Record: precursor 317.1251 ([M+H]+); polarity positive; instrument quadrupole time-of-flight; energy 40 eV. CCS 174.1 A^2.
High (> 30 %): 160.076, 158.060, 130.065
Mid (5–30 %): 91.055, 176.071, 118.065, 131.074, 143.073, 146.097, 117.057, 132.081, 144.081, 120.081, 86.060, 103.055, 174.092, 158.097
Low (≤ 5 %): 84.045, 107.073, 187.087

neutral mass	316.1172
candidate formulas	C8H22ClN6O3P (-0.4 ppm), C9H22Cl2N6O2 (-1.0 ppm), C15H16N4O4 (+2.1 ppm), C11H24O8S (-4.3 ppm), C9H17N8O3P (+5.4 ppm); 50 CHNOPSFCl formulas within 10 ppm
formula	C15H16N4O4
fragments	91.055 C7H7+; 86.060 C4H8NO+; 84.045 C4H6NO+
rdbe	10
smiles	Cc1cccc(-n2cc(C(=O)N3CCOC(C(=O)O)C3)nn2)c1
